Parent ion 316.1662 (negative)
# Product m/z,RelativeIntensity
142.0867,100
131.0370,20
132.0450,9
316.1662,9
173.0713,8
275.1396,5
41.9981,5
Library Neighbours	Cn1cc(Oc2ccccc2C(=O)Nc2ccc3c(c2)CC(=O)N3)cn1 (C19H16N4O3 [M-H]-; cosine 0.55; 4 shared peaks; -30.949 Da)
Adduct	[M-H]-
Neutral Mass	317.1739
Candidate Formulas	C14H27ClF3NO (+0.5 ppm), C12H24ClN7O (+1.2 ppm), C17H23N3O3 (-1.5 ppm), C9H25ClFN7O2 (-2.4 ppm), C17H26ClF2N (+4.1 ppm); 13 CHNOPSFCl formulas within 5 ppm
Formula	C17H23N3O3
Diagnostic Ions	41.9981 = cyanate
Rdbe	8
Smiles	Cc1noc(-c2ccccc2)c1NC(=O)NC(C)(C)C(C)(C)O
Instrument	Orbitrap ID-X
Collision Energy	20% (normalized)
